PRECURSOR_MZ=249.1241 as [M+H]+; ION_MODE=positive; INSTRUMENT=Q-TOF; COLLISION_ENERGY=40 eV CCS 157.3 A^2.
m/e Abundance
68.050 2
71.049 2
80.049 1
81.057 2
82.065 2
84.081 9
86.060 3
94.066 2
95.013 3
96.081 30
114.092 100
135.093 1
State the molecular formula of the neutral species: C13H16N2O3. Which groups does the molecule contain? alcohol, tertiary amine, piperidine, furan. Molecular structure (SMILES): OC1CCCN(Cc2cc(-c3ccco3)on2)C1.
